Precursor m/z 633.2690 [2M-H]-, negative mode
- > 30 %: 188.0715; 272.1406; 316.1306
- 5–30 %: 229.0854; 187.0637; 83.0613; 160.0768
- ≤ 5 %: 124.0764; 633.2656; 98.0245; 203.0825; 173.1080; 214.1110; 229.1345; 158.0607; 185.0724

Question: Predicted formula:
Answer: C16H19N3O4
Question: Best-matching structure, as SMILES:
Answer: CC(C)c1noc(CCC(=O)Nc2cccc(CC(=O)O)c2)n1
Question: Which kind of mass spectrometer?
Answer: Bruker timsTOF Pro 2
Question: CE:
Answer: 20/40/60 eV combined
Question: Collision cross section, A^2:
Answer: 249.3
